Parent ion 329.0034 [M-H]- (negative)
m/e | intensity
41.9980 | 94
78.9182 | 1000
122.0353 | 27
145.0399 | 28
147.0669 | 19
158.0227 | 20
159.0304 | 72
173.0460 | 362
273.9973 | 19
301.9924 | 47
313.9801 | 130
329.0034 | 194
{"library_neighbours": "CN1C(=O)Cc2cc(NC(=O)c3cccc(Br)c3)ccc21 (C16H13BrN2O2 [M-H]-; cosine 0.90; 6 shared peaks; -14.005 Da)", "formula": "C14H11BrN4O", "fragments": "313.9801 C13H7BrN4O-, 173.0460 C8H5N4O-, 159.0304 C7H3N4O-, 78.9182 Br-, 41.9980 CNO-", "diagnostic_ions": "78.9182 = bromide; 41.9980 = cyanate", "groups": "amide, benzene ring, pyrazole, pyrimidine, aryl bromide", "smiles": "Cc1cc2ncc(NC(=O)c3cccc(Br)c3)cn2n1", "instrument": "Orbitrap ID-X", "collision_energy": "NCE 45"}
